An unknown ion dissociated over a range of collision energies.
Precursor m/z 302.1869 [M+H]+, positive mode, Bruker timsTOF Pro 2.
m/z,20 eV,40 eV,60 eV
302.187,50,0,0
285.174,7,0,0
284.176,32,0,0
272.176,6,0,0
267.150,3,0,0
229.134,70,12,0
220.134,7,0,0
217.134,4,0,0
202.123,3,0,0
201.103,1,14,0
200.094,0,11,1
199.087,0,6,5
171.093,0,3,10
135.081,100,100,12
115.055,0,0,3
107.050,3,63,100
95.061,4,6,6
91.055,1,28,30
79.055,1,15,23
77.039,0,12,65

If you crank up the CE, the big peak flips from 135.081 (C9H11O+) to 107.050 (C7H7O+).
{"fragments": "284.176 C17H22N3O+, 135.081 C9H11O+, 107.050 C7H7O+, 91.055 C7H7+, 79.055 C6H7+, 77.039 C6H5+", "formula": "C17H23N3O2", "smiles": "CCOc1cccc(CNC2CCOC2c2ccnn2C)c1"}
